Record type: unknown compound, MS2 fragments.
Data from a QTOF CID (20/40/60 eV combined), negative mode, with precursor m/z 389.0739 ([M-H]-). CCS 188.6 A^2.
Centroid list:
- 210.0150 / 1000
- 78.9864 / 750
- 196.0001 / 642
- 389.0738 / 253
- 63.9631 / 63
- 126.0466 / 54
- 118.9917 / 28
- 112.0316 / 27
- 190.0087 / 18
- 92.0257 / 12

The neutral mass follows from [M-H]- as 389.0739 + 1.0073 = 390.0812 Da.
Of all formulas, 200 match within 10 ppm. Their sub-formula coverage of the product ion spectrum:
C11H19N8O2PS2 +0.5 ppm, 100%
C14H16F2N4O5S +0.6 ppm, 100%
C12H18F4N4O2S2 +1.1 ppm, 100%
C19H19ClN2O3S +1.8 ppm, 100%
Tie-break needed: C14H16F2N4O5S = C11H19N8O2PS2 on fragment coverage. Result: C14H16F2N4O5S (+0.6 ppm, RDBE 8).
What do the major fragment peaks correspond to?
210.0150 C5H6F2N3O2S-, loss of C9H9NO3
78.9864 CH3O2S-, loss of C13H12F2N4O3
63.9631 O2S-, loss of C14H15F2N4O3
Rough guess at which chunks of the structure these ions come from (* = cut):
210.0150 *Cn1nc(C(F)F)c(S(C)(=O)=O)n1
78.9864 *S(C)(=O)=O
Conclusion: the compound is COc1ccc(NC(=O)Cn2nc(C(F)F)c(S(C)(=O)=O)n2)cc1OC, formula C14H16F2N4O5S.
